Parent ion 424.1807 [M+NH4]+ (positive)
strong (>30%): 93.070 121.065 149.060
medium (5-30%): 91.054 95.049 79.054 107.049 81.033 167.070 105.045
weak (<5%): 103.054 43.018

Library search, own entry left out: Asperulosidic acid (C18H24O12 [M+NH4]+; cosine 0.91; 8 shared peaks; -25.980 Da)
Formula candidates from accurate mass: C30H18N2 (-0.3 ppm), C17H26O11 (-1.6 ppm), C13H26Cl2F2N6O2 (+1.6 ppm), C14H18N10O5 (+1.7 ppm), C18H22N4O7 (-4.9 ppm); 80 CHNOPSFCl formulas within 5 ppm
Formula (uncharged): C17H26O11
Major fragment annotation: 149.060 C9H9O2+; 121.065 C8H9O+; 107.049 C7H7O+; 95.049 C6H7O+; 93.070 C7H9+; 91.054 C7H7+; 81.033 C5H5O+; 79.054 C6H7+
Which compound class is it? Lipids and lipid-like molecules > Prenol lipids > Terpene glycosides
SMILES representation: CC(=O)OC1(C)CC(O)C2(O)C=COC(OC3OC(CO)C(O)C(O)C3O)C12
Chemical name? 8-O-Acetylharpagide
Source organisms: Ajuga decumbens, Ajuga reptans and 47 more
Instrument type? Orbitrap ID-X
Which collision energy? NCE 60%
